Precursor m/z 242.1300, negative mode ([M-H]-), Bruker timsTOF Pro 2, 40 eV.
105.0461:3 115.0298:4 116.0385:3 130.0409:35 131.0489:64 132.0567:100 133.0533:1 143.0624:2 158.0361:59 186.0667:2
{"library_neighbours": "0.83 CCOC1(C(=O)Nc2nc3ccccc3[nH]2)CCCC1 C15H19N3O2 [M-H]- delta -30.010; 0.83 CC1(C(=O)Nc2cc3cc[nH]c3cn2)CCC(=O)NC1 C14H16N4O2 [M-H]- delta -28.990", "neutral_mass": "243.1372", "formula": "C14H17N3O", "fragments": "158.0361 C8H4N3O-, 132.0567 C7H6N3-, 130.0409 C7H4N3-", "smiles": "C=C(C)CC(C)C(=O)Nc1cc2cc[nH]c2cn1"}
